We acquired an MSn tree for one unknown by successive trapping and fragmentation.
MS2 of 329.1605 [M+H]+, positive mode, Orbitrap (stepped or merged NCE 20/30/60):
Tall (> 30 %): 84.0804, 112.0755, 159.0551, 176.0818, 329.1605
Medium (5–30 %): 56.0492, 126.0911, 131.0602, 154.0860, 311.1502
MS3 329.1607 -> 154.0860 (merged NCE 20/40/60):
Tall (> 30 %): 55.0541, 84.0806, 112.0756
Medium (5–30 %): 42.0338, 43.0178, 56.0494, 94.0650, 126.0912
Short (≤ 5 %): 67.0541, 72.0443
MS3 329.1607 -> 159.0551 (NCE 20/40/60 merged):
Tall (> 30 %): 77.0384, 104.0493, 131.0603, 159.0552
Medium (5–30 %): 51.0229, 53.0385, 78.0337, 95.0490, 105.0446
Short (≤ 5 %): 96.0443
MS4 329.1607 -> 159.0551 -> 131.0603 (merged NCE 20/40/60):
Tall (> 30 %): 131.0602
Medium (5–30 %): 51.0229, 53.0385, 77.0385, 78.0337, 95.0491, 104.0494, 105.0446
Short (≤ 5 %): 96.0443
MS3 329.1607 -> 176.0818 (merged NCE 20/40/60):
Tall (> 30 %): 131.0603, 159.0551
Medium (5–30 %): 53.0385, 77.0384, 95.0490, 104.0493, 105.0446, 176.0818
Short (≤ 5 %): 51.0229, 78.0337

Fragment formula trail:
C17H21N4O3+ -(C9H9N3O)-> C8H12NO2+
C17H21N4O3+ -(C8H14N2O2)-> C9H7N2O+ -(CO)-> C8H7N2+
C17H21N4O3+ -(C8H11NO2)-> C9H10N3O+
1. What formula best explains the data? C17H20N4O3
2. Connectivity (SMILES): CC(=O)N1CCC(C(=O)NCc2nccnc2-c2ccco2)CC1
